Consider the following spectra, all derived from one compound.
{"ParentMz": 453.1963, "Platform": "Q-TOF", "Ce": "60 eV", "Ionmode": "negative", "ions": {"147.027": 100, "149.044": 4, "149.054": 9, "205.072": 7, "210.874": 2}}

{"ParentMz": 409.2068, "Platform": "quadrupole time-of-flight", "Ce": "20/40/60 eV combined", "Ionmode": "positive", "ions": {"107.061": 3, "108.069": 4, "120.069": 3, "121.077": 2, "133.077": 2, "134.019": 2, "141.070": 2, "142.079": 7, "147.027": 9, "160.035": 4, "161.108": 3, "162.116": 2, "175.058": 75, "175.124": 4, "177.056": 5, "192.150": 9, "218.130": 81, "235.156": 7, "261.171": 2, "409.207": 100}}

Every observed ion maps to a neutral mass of 408.1981 from 453.1963 as [M+HCOO]-, 408.1995 from 409.2068 as [M+H]+.
{"formula": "C23H28N4OS", "fragments": "from the [M+HCOO]- precursor, 149.044 C9H9S-, 147.027 C9H7S-", "smiles": "Cc1c(C(C)NC(=O)NCC2CCN(c3ccncc3)CC2)sc2ccccc12", "name": "3-[(1R)-1-(3-methyl-1-benzothiophen-2-yl)ethyl]-1-{[1-(pyridin-4-yl)piperidin-4-yl]methyl}urea"}
